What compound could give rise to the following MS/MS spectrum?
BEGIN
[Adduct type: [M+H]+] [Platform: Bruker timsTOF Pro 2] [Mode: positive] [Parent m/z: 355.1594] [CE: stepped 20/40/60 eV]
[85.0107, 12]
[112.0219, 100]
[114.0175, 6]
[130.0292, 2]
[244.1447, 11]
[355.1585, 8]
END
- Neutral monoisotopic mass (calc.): 354.1514
- Which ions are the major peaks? 244.1447 C14H18N3O+, 112.0219 C5H6NS+
- Which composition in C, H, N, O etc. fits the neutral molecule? C19H22N4OS
- Identify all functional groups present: amide; tertiary amine; nitrile; benzene ring; pyrrolidine; thiazole
- Structure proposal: Cc1ncsc1CN(C)CC1CCN(C(=O)c2ccc(C#N)cc2)C1
- Name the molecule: 4-[3-({methyl[(4-methyl-1,3-thiazol-5-yl)methyl]amino}methyl)pyrrolidine-1-carbonyl]benzonitrile
